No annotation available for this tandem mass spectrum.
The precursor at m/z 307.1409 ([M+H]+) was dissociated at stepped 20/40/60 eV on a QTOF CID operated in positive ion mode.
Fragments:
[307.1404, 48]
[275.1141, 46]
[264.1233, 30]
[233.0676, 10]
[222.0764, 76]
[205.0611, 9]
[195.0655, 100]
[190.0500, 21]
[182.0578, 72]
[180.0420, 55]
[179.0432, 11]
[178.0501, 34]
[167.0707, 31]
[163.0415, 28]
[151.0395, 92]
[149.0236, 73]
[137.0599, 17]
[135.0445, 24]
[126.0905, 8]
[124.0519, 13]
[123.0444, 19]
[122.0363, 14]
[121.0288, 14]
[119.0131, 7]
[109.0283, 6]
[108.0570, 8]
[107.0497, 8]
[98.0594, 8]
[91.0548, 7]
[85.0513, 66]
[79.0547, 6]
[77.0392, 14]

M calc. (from [M+H]+): 307.1409 - 1.0073 = 306.1336 Da
Candidates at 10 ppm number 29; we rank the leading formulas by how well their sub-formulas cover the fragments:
C14H18N4O4 +2.7 ppm, 96%
C9H19ClN8O2 +5.5 ppm, 91%
C12H20F2N4OS +3.4 ppm, 83%
C15H14N8 -1.7 ppm, 51%
Fragment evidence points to C14H18N4O4; deviation +2.7 ppm, 8 rings plus double bonds.
Interpretation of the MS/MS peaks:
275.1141 C13H15N4O3+, loss of methanol (CH4O)
195.0655 C10H11O4+, loss of C4H8N4
151.0395 C8H7O3+, loss of C6H12N4O
149.0236 C8H5O3+, loss of C6H14N4O
85.0513 C2H5N4+, loss of C12H14O4
Suggested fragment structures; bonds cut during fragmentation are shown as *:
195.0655 *COc1ccc(C(=O)OC)cc1OC
The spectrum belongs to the C14H18N4O4 compound CCCn1nnnc1COc1ccc(C(=O)OC)cc1OC.
